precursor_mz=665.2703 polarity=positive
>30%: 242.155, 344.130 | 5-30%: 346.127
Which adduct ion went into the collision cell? [2M+Na]+. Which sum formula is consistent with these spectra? C17H23NO3S. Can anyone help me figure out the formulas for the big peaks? 344.130 C17H23NNaO3S+. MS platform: Bruker timsTOF Pro 2. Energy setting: 60 eV. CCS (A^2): 249.4.
